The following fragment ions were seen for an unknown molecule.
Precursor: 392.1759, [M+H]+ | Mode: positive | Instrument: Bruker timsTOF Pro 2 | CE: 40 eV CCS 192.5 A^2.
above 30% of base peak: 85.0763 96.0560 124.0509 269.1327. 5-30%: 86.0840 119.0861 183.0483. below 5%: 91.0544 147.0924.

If [M+H]+ is correct, the neutral compound is 392.1759 - 1.0073 = 391.1686 Da.
formula_candidates=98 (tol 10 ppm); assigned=C18H25N5O3S; error=+2.1 ppm; rdbe=9
Peak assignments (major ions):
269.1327 C13H21N2O2S+, loss of C5H5N3O
183.0483 C9H11O2S+, loss of C9H15N5O
124.0509 C5H6N3O+, loss of C13H20N2O2S
119.0861 C9H11+, loss of C9H15N5O3S
96.0560 C4H6N3+, loss of C14H20N2O3S
86.0840 C4H10N2+, loss of C14H16N3O3S
85.0763 C4H9N2+, loss of C14H17N3O3S
Spectrum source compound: CCCc1ccc(S(=O)(=O)N2CCN(C(=O)CCc3nnc[nH]3)CC2)cc1, C18H25N5O3S.
